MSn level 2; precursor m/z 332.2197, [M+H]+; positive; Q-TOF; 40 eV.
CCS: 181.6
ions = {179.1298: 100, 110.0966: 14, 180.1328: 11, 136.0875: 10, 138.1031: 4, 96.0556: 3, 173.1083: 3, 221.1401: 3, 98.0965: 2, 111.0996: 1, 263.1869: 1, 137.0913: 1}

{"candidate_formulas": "C18H28F3NO (+0.4 ppm), C16H25N7O (+1.1 ppm), C15H29F4NO2 (-3.1 ppm), C21H27F2N (+3.8 ppm), C18H34ClNS (+7.2 ppm); 16 CHNOPSFCl formulas within 10 ppm", "formula": "C16H25N7O", "rdbe": "8", "smiles": "CC(C)n1nccc1NC(=O)CN1CCCC(Cn2cncn2)C1"}
